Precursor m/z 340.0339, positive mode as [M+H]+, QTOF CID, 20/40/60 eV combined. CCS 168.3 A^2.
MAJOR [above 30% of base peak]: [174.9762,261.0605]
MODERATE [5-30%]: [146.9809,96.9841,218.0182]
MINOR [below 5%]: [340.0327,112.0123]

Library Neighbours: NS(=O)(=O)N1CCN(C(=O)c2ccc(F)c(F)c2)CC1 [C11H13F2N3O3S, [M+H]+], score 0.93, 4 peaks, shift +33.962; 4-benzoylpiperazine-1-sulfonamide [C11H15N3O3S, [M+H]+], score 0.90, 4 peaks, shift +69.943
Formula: C11H12ClF2N3O3S
Fragments: 261.0605 C11H12ClF2N2O+; 174.9762 C7H2ClF2O+; 146.9809 C6H2ClF2+
Smiles: NS(=O)(=O)N1CCN(C(=O)c2cc(F)c(Cl)cc2F)CC1
